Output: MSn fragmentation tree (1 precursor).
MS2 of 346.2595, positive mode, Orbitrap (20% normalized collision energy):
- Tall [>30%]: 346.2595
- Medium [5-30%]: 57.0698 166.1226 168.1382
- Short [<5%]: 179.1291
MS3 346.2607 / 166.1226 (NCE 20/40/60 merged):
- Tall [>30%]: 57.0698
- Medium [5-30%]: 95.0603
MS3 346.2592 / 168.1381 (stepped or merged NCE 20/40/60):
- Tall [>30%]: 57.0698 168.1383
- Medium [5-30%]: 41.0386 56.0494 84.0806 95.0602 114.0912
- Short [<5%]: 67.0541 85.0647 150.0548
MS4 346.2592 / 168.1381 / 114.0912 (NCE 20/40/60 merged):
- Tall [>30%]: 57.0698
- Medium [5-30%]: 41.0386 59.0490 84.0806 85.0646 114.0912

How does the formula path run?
C19H32N5O+, minus C9H16N4 gives C10H16NO+
C19H32N5O+, minus C9H14N4 gives C10H18NO+, minus C4H6 gives C6H12NO+
{"adduct": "[M+H]+", "formula": "C19H31N5O", "smiles": "CN(C)c1cc(N(C2CC2)C2CCN(C(=O)C(C)(C)C)CC2)ncn1"}
